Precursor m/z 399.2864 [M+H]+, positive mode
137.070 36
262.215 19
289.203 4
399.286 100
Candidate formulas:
C22H34N6O (-0.7 ppm), C27H36F2 (+1.5 ppm), C19H35FN6O2 (-3.6 ppm), C24H43ClS (+4.3 ppm); 15 CHNOPSFCl formulas within 5 ppm
Formula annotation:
C22H34N6O
Can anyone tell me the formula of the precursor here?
C22H35N6O+
Canonical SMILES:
CCc1nn(C)cc1C(=O)N(Cc1cc(C)nc(N2CCCCC2)n1)CC(C)C
Which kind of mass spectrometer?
Orbitrap ID-X
Collision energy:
20% (normalized)
